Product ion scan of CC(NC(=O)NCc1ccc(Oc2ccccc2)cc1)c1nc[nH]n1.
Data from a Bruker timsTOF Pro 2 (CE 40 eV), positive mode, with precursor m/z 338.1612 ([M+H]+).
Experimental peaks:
77.0392  4 [C6H5+]
96.0559  79 [C4H6N3+]
107.0495  4 [C7H7O+]
113.0825  10 [C4H9N4+]
153.0706  7 [C12H9+]
154.0770  6 [C12H10+]
155.0861  29 [C12H11+]
183.0814  100 [C13H11O+]
